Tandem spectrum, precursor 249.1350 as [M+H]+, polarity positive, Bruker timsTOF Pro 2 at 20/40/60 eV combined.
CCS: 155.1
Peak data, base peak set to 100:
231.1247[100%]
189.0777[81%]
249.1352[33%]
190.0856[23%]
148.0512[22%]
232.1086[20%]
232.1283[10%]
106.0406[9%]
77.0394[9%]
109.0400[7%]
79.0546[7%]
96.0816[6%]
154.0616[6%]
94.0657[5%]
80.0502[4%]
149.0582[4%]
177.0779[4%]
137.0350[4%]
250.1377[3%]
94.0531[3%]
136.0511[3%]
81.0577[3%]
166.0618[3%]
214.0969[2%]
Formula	C12H16N4O2
Smiles	COc1cc(C(=O)N2CC3CCC3(N)C2)ncn1
